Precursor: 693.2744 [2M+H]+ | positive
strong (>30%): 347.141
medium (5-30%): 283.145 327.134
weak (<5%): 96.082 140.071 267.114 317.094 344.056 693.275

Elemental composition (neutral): C18H19FN2O4. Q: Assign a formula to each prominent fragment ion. 327.134 C18H19N2O4+. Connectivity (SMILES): O=C(O)c1cnc(C=Cc2cc(OC)c(OC)cc2F)nc1C(C)C. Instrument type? Bruker timsTOF Pro 2. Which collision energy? 20/40/60 eV combined. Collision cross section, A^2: 262.5.
